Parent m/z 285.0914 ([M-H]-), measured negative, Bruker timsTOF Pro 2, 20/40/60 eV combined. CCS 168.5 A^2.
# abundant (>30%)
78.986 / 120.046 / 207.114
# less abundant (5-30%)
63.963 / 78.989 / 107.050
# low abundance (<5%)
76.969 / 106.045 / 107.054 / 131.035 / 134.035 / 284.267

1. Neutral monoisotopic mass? 286.0987
2. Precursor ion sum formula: C12H17N2O4S-
3. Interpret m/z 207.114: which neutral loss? CH2O2S
4. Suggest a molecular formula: C12H18N2O4S
5. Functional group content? amide, methoxy, sulfonamide, benzene ring
6. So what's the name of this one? N-[(4-methoxyphenyl)methyl]-2-(N-methylmethanesulfonamido)acetamide
7. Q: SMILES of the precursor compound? COc1ccc(CNC(=O)CN(C)S(C)(=O)=O)cc1
